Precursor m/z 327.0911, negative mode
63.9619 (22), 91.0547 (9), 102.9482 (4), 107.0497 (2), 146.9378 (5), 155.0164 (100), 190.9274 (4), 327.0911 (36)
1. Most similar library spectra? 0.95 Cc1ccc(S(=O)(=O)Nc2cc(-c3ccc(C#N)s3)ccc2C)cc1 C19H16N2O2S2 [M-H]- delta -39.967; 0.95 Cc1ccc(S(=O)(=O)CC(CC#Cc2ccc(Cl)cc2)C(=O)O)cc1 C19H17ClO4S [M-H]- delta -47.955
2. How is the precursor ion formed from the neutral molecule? [M-H]-
3. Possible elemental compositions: C14H18FN2O4P (-1.4 ppm), C18H17ClN2O2 (+1.6 ppm), C16H16N4O2S (-3.1 ppm), C10H15F3N4O5 (-3.3 ppm), C14H15F3N4S (+4.3 ppm); 33 CHNOPSFCl formulas within 5 ppm
4. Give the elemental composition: C16H16N4O2S
5. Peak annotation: 91.0547 C7H7-, 63.9619 O2S-
6. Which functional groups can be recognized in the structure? sulfonamide; benzene ring
7. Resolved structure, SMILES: Cc1ccc(S(=O)(=O)Nn2nnc(-c3ccccc3)c2C)cc1
8. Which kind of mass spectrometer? Orbitrap ID-X
9. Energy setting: merged NCE 20/30/60
